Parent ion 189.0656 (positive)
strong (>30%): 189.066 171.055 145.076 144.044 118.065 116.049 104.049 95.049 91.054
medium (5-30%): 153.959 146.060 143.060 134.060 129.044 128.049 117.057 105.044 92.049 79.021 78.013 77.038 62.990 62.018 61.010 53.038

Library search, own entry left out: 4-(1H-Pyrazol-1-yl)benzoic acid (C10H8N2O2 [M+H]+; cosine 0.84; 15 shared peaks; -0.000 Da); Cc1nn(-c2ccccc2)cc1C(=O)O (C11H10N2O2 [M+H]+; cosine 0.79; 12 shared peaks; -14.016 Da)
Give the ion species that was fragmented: [M+H]+
Determine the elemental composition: C10H8N2O2
Q: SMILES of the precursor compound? O=C(O)c1cnn(-c2ccccc2)c1
Instrument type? Orbitrap ID-X
Energy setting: NCE 45%
